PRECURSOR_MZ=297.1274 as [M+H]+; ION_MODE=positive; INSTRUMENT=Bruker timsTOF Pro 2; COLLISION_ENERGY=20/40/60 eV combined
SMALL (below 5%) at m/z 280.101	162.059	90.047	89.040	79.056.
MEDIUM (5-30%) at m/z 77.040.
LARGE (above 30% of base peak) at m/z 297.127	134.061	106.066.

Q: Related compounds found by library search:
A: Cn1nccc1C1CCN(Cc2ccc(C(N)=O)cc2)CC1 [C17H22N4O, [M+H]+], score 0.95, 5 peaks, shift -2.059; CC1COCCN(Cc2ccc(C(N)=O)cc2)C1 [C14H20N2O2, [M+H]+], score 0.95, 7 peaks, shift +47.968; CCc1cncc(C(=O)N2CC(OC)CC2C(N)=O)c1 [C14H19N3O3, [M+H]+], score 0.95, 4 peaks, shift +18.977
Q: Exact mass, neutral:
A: 296.1195
Q: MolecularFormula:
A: C14H20N2O3S
Q: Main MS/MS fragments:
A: 134.061 C8H8NO+; 106.066 C7H8N+; 77.040 C6H5+
Q: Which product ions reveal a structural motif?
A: 77.040 = phenyl
Q: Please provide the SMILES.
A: c1(CN2CCS(=O)(=O)CCC2C)ccc(C(N)=O)cc1
